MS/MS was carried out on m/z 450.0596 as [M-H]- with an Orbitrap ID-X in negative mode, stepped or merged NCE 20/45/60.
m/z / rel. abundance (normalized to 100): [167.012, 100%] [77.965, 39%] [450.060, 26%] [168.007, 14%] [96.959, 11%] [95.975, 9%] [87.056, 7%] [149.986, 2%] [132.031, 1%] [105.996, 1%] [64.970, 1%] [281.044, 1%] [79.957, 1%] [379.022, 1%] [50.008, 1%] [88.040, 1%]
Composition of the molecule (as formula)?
C13H18ClN7O7S
Any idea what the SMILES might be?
CC(N)C(=O)NS(=O)(=O)OCC1OC(n2cnc3c(N)nc(Cl)nc32)C(O)C1O
Compound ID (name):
Ascamycin
